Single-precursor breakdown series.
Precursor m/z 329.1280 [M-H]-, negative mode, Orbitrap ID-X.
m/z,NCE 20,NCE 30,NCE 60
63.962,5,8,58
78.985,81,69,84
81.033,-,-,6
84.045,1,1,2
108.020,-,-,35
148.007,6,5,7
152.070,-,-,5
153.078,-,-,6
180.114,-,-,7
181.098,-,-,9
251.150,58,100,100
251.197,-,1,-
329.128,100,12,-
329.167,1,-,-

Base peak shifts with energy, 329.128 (C13H21N4O4S-) first, then 251.150 (C12H19N4O2-) at the top of the ramp.
1. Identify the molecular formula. C13H22N4O4S
2. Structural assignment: C1CC(Cn2cc(NC(=O)CN(C)S(C)(=O)=O)cn2)CCO1
